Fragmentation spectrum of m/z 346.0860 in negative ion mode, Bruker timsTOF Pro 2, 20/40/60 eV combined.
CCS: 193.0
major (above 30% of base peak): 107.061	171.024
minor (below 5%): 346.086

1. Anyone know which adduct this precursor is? [M-H]-
2. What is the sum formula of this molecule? C16H17N3O4S
3. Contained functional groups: carboxylic acid; aniline nitrogen; sulfonamide; benzene ring; imidazole
4. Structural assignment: c1nc2n(c1S(=O)(=O)N1CCC(C(=O)O)c3ccccc31)CCC2
